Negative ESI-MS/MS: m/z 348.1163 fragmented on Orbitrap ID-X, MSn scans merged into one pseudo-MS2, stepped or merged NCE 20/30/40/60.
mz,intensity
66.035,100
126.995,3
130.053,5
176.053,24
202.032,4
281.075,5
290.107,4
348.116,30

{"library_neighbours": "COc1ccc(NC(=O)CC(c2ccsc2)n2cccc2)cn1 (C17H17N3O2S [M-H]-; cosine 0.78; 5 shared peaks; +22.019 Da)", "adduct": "[M-H]-", "candidate_formulas": "C13H21F5NO2P (+1.6 ppm), C19H21ClFNO2 (-2.6 ppm), C20H19N3OS (-3.7 ppm), C12H20FN5O4S (+4.5 ppm); 40 CHNOPSFCl formulas within 5 ppm", "formula": "C20H19N3OS", "fragments": "176.053 C10H10NS-, 130.053 C8H6N2-, 66.035 C4H4N-", "groups": "amide, benzene ring, indole, thiophene", "smiles": "Cn1ccc2cc(NC(=O)CC(c3ccsc3)n3cccc3)ccc21", "name": "N-(1-methyl-1H-indol-5-yl)-3-(1H-pyrrol-1-yl)-3-(thiophen-3-yl)propanamide"}
